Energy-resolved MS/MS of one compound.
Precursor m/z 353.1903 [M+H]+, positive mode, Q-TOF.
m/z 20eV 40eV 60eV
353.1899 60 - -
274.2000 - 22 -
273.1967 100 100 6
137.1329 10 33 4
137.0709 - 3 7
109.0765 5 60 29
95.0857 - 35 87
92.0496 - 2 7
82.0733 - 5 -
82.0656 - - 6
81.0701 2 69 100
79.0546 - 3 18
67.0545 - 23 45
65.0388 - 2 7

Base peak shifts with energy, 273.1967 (C17H25N2O+) first, then 81.0701 (C6H9+) at the top of the ramp.
{"fragments": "273.1967 C17H25N2O+; 137.1329 C10H17+; 109.0765 C6H9N2+; 95.0857 C7H11+; 81.0701 C6H9+; 79.0546 C6H7+; 67.0545 C5H7+", "formula": "C18H28N2O3S", "smiles": "c1(C2(S(C)(=O)=O)CCCC2)noc(C2CCCC3CCCCC32)n1"}
